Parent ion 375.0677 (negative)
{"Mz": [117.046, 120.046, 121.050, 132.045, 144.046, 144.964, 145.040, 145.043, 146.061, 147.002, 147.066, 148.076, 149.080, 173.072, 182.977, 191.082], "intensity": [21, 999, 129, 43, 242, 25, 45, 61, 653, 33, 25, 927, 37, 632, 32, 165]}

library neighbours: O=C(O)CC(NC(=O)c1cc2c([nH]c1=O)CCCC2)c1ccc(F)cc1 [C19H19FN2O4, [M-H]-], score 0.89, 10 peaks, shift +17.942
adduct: [M-H]-
formula: C19H18Cl2N2O2
smiles: O=C(NC1CCc2c1ccc(Cl)c2Cl)c1cc2c([nH]c1=O)CCCC2
name: N-(4,5-dichloro-2,3-dihydro-1H-inden-1-yl)-2-oxo-1,2,5,6,7,8-hexahydroquinoline-3-carboxamide
instrument: Bruker timsTOF Pro 2
collision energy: 60 eV
ccs: 195.1
